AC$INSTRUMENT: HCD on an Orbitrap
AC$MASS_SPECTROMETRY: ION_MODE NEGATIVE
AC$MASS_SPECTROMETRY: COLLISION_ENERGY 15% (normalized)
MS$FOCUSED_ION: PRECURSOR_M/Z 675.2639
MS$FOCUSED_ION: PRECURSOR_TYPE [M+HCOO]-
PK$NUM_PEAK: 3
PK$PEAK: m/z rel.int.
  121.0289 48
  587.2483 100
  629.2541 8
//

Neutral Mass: 630.2676
Formula: C33H42O12
Class: Prenol lipids / Diterpenoids
Smiles: CC(=O)OC1CC2(O)C(OC(=O)c3ccccc3)C3C4(OC(C)=O)COC4CC(O)C3(C)C(O)C(OC(C)=O)C(=C1C)C2(C)C
Name: 9-Dihydro-13-acetylbaccatin III
